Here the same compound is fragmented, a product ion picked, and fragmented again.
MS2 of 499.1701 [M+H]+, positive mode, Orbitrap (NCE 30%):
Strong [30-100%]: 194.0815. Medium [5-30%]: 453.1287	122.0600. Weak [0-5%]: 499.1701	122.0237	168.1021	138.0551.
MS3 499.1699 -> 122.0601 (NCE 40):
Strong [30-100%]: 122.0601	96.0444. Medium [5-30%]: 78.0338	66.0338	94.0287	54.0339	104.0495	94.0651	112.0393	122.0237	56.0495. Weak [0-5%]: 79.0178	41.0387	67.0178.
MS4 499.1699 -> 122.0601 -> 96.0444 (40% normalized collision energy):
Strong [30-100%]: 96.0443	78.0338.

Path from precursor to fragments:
C24H22F3N6O3+ -(C17H14F3N5O2)-> C7H8NO+ -(C2H2)-> C5H6NO+
{"formula": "C24H21F3N6O3", "smiles": "C(C)OCCn1cc(C(=O)Nc2ccc(-n3nc(-c4cccnc4)cc3C(F)(F)F)cn2)ccc1=O"}
